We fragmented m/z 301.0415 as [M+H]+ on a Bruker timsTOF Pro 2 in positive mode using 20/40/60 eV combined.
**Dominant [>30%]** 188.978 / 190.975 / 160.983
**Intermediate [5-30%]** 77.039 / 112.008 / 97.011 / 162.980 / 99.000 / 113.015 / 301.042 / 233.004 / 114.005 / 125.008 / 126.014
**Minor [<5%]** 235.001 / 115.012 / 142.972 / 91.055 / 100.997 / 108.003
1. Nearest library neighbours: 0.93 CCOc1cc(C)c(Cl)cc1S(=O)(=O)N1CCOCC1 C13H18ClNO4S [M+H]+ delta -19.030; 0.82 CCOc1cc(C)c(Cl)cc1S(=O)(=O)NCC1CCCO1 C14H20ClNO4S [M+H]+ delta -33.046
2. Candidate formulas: C20H9ClO (+0.1 ppm), C15H6F2N2O3 (-1.4 ppm), C12H13ClN2O3S (+2.3 ppm), C8H11F3N4OS2 (+5.3 ppm), C12H10ClFN2O4 (+9.7 ppm); 70 CHNOPSFCl formulas within 10 ppm
3. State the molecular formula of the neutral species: C12H13ClN2O3S
4. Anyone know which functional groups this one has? benzene ring, imidazole, aryl chloride
5. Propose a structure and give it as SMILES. S(=O)(=O)(c1cc(Cl)c(C)cc1OCC)n1ccnc1
6. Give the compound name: 1-(5-chloro-2-ethoxy-4-methylbenzenesulfonyl)-1H-imidazole
